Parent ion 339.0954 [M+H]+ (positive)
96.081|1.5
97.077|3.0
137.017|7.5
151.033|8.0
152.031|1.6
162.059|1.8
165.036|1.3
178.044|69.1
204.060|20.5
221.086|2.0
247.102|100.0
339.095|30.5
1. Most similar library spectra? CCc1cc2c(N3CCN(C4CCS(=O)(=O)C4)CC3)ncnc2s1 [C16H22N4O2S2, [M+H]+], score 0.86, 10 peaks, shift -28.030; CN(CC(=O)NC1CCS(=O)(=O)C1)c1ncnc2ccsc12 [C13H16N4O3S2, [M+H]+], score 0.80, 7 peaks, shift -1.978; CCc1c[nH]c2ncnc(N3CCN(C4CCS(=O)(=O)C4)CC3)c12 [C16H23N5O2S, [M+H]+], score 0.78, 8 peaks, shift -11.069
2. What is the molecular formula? C14H18N4O2S2
3. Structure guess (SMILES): O=S1(=O)CCC(N2CCN(c3ncnc4ccsc34)CC2)C1
4. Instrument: Bruker timsTOF Pro 2
5. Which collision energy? 40 eV
6. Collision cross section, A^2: 177.3
